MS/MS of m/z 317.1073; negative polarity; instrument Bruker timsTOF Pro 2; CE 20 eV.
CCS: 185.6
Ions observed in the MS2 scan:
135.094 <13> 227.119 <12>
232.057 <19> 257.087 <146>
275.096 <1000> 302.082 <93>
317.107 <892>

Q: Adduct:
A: [M-H]-
Q: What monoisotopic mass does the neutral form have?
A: 318.1150
Q: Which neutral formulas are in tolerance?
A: C14H20ClFN2O3 (-0.2 ppm), C15H18N4O2S (-1.5 ppm), C10H21F3N4S2 (-4.4 ppm), C15H23FO2S2 (+7.0 ppm); 59 CHNOPSFCl formulas within 10 ppm
Q: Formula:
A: C15H18N4O2S
Q: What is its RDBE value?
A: 9
Q: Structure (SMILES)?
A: CSc1ncc(C(=O)NCCNC(C)=O)n1-c1ccccc1
